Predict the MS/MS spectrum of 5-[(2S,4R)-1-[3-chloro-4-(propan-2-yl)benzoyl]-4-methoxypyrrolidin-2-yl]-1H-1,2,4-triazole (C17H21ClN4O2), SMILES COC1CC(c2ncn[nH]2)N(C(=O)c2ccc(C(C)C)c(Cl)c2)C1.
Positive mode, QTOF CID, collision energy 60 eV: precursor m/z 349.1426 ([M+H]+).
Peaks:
(181.042, 515)[C10H10ClO+] (166.019, 162) (153.047, 109)[C9H10Cl+] (138.024, 203)[C8H7Cl+] (125.016, 1000)[C7H6Cl+] (117.070, 273)[C9H9+]
(115.055, 403)[C9H7+] (103.054, 32)[C8H7+] (102.047, 41)[C8H6+] (99.000, 30) (91.055, 175)[C7H7+] (89.039, 58)
